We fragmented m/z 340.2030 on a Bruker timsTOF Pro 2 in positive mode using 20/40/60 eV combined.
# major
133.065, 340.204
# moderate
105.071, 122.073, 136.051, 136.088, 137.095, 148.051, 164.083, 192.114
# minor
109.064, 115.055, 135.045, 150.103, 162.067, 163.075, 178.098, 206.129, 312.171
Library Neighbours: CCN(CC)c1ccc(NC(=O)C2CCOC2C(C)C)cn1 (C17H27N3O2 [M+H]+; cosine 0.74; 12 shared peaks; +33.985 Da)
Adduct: [M+H]+
Formula: C20H25N3O2
Fragments: 192.114 C10H14N3O+; 164.083 C8H10N3O+; 136.088 C7H10N3+; 133.065 C9H9O+; 105.071 C8H9+
Groups: amide, benzene ring, pyridine
Smiles: CCN(CC)c1ccc(NC(=O)CC2OCCc3ccccc32)cn1
Name: N-[6-(diethylamino)pyridin-3-yl]-2-(3,4-dihydro-1H-2-benzopyran-1-yl)acetamide
